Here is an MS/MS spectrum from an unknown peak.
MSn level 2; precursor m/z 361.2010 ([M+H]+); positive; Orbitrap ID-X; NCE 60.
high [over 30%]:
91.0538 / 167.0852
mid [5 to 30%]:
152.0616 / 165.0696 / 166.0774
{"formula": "C22H24N4O", "smiles": "O=C(NCCc1cnc[nH]1)C1CN(C(c2ccccc2)c2ccccc2)C1"}
